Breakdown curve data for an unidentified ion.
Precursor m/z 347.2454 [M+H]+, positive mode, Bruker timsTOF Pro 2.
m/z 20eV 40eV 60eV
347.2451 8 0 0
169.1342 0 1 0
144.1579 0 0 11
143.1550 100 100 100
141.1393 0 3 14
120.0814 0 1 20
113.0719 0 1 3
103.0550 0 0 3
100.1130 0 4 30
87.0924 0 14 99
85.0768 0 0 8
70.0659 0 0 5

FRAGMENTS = 143.1550 C8H19N2+, 141.1393 C8H17N2+, 120.0814 C8H10N+, 100.1130 C6H14N+, 87.0924 C4H11N2+
FORMULA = C19H30N4O2
SMILES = CC(=O)Nc1ccc(CCNC(=O)N2CCN(CC(C)C)CC2)cc1
